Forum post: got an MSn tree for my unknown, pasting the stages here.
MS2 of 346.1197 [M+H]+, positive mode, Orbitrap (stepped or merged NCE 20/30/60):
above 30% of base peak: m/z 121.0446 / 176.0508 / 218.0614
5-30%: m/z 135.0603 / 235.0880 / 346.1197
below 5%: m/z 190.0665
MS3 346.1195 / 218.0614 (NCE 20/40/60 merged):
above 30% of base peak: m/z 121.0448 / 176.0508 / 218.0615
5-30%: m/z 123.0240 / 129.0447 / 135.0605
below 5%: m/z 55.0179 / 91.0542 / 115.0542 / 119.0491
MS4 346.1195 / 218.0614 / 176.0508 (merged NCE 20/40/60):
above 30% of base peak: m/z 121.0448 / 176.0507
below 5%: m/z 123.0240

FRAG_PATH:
C17H17FN3O4+, minus C5H8N2O2 gives C12H9FNO2+, minus C2H2O gives C10H7FNO+
1. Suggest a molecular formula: C17H16FN3O4
2. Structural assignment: O=C1CCC(NC(=O)CCc2ncc(-c3ccc(F)cc3)o2)C(=O)N1
